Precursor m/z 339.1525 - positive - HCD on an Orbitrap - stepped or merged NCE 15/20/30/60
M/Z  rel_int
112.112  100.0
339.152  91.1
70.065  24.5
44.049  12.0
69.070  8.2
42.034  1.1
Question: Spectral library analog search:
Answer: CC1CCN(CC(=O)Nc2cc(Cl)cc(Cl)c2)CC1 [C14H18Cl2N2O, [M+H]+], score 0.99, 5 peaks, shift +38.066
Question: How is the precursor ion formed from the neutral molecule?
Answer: [M+H]+
Question: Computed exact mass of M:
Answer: 338.1453
Question: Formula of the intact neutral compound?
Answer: C20H22N2OS
Question: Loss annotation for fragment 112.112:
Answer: C13H9NOS
Question: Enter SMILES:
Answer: CC1CCN(CC(=O)N2c3ccccc3Sc3ccccc32)CC1
